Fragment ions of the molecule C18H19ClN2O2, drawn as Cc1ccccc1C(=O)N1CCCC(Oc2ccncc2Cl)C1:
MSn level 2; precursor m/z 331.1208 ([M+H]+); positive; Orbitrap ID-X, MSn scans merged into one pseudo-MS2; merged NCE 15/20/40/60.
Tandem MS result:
30-100%: [91.054 [C7H7+], 119.049 [C8H7O+], 202.123 [C13H16NO+]]
5-30%: [65.038 [C5H5+], 109.065]
0-5%: [67.054 [C5H7+], 107.049 [C7H7O+]]
